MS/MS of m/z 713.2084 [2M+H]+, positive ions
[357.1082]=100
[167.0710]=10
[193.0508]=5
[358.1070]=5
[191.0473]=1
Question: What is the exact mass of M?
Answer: 356.1008
Question: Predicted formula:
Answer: C18H16N2O6
Question: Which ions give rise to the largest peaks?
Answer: 357.1082 C18H17N2O6+, 167.0710 C9H11O3+
Question: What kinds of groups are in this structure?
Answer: amide, methoxy, benzene ring
Question: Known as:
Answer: 8-methoxy-N-(3-methyl-2-oxo-2,3-dihydro-1,3-benzoxazol-6-yl)-2,3-dihydro-1,4-benzodioxine-6-carboxamide
Question: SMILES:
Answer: COc1cc(C(=O)Nc2ccc3c(c2)oc(=O)n3C)cc2c1OCCO2
Question: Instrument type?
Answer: Bruker timsTOF Pro 2
Question: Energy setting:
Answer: 40 eV
Question: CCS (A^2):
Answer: 257.3
